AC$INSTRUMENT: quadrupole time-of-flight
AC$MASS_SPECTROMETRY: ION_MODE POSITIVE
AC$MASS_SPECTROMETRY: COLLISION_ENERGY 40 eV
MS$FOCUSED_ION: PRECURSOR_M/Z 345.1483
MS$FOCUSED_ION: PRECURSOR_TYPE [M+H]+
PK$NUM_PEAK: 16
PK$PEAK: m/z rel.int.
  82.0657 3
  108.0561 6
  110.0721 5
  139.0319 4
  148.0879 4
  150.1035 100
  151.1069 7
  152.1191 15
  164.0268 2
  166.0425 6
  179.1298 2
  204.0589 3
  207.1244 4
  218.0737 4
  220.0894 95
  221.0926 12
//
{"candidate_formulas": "C15H30ClFOS2 (-0.1 ppm), C14H30FO2PS2 (+0.4 ppm), C18H21ClN4O (+1.8 ppm); 70 CHNOPSFCl formulas within 10 ppm", "formula": "C18H21ClN4O", "precursor_ion": "C18H22ClN4O+", "fragments": "220.0894 C13H15ClN+; 152.1191 C8H14N3+; 150.1035 C8H12N3+", "smiles": "Cn1cc(N2CCCC(N3CCc4ccc(Cl)cc4C3)C2=O)cn1"}
